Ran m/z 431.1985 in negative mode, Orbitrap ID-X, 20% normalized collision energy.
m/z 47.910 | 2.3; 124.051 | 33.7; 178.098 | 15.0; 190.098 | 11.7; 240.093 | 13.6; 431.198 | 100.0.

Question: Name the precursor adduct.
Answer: [M-H]-
Question: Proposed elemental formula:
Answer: C24H25FN6O
Question: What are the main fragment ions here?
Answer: 240.093 C14H11FN3-; 190.098 C10H12N3O-; 178.098 C9H12N3O-; 124.051 C5H6N3O-
Question: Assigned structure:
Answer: CN(c1nccc(=O)[nH]1)C1CCN(c2nc3ccccc3n2Cc2ccc(F)cc2)CC1
Question: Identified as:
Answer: Mizolastine
